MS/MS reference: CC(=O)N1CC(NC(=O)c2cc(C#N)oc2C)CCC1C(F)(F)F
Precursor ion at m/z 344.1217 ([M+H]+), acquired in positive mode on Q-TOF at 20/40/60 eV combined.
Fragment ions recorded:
DOMINANT (>30%): 134.024, 152.069 [C6H9F3N+], 302.112 [C13H15F3N3O2+]. INTERMEDIATE (5-30%): 344.122 [C15H17F3N3O3+]. MINOR (<5%): 98.022 [C2H3F3N+], 124.037 [C4H5F3N+], 132.062 [C6H8F2N+].
